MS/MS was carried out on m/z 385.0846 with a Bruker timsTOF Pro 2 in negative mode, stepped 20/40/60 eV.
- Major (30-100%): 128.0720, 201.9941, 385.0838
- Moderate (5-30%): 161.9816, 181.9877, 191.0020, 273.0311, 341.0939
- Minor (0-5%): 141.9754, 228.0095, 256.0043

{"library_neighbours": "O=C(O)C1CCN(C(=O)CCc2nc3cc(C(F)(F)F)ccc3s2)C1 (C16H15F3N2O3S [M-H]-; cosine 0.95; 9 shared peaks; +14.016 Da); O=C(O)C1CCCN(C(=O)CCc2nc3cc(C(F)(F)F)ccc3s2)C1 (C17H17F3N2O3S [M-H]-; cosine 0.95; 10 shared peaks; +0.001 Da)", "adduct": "[M-H]-", "neutral_mass": "386.0912", "formula": "C17H17F3N2O3S", "groups": "carboxylic acid, amide, benzene ring, pyrrolidine, thiazole, trifluoromethyl", "smiles": "CC1(C(=O)O)CCN(C(=O)CCc2nc3cc(C(F)(F)F)ccc3s2)C1"}
